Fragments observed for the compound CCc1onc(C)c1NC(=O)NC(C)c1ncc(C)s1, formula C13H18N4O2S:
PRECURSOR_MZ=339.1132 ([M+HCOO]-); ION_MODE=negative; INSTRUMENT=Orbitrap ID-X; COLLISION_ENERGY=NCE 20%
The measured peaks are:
over 30%: [44.9977 167.0277 [C7H7N2OS-] 252.0805 293.1071 [C13H17N4O2S-]]
5 to 30%: [41.9981 [CNO-] 84.0449 [C4H6NO-] 98.0065 [C4H4NS-] 125.0714 [C6H9N2O-]]
